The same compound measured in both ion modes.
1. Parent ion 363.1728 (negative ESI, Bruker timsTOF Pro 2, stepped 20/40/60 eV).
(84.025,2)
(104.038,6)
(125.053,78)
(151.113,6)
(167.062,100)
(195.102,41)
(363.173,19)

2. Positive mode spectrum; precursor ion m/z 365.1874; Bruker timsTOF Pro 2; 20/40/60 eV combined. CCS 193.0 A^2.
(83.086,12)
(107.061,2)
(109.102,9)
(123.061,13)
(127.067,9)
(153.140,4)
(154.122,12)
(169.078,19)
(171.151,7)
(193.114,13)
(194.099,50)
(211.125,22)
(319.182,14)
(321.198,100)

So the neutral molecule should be 364.1801 from 363.1728 as [M-H]-, 364.1801 from 365.1874 as [M+H]+.
{"formula": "C19H25FN2O4", "fragments": "from the [M-H]- precursor, 195.102 C11H15O3-, 167.062 C8H8FN2O-, 151.113 C10H15O-, 125.053 C6H6FN2-, 104.038 C6H4N2-", "smiles": "CC(=O)Nc1ccc(F)c(NC(=O)C(C)(CC(=O)O)C2CCCCC2)c1"}
